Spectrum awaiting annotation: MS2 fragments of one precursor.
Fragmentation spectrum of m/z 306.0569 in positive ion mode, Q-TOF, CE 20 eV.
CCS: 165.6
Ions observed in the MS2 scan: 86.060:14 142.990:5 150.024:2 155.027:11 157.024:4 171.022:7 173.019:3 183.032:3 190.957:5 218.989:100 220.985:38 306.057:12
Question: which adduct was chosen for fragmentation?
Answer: [M+H]+
Question: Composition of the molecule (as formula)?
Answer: C12H16ClNO4S
Question: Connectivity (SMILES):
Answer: c1(Cl)ccc(S(=O)(=O)N2CCOCC2)cc1OCC
